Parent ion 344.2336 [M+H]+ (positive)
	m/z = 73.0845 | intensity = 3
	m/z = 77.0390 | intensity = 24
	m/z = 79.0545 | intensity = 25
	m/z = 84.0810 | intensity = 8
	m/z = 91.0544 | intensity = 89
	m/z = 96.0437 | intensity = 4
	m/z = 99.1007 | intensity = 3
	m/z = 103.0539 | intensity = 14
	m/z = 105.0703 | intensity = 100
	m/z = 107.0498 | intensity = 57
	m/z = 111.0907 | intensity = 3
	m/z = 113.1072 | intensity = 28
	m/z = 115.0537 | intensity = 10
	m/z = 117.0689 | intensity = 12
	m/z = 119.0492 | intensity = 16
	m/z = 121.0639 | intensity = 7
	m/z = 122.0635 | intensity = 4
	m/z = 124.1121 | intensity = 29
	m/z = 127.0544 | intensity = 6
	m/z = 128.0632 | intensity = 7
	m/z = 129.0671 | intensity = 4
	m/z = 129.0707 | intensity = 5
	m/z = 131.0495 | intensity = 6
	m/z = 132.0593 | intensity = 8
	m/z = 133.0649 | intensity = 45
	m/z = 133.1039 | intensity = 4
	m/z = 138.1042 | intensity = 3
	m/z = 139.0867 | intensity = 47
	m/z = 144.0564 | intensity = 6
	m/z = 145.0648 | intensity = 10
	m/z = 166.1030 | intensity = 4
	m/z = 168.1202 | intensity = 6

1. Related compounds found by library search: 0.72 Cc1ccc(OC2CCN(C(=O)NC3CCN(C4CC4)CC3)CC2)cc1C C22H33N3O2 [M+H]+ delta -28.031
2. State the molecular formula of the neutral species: C20H29N3O2
3. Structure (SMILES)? O=C(NCc1ccccc1OC1CCC1)N1CCC(N2CCCC2)C1
4. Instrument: Bruker timsTOF Pro 2
5. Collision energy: 60 eV
6. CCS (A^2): 263.0
